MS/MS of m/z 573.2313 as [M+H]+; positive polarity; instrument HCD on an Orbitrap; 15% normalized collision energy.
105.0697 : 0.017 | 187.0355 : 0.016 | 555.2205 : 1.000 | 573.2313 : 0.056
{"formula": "C32H30F2N4O4", "fragments": "555.2205 C32H29F2N4O3+", "class": "Organoheterocyclic compounds > Indoles and derivatives > Carbazoles", "groups": "amide; alcohol; benzene ring; indole; pyrimidine; aryl fluoride", "smiles": "Cc1c(-c2c(F)cc(C(N)=O)c3[nH]c4c(c23)CCC(C(C)(C)O)C4)cccc1-n1c(=O)c2cccc(F)c2n(C)c1=O"}
